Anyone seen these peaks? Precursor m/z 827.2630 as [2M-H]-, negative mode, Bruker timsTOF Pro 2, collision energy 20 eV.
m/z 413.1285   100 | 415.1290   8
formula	C22H23ClN2O4
